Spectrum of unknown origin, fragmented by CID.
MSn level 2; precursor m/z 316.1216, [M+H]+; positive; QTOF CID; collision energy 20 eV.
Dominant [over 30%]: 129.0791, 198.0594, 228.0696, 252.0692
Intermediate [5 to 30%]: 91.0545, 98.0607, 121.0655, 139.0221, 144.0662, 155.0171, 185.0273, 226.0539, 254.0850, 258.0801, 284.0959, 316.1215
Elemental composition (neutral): C14H21NO5S. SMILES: COCc1cccc(S(=O)(=O)N2CCOC(COC)C2)c1.
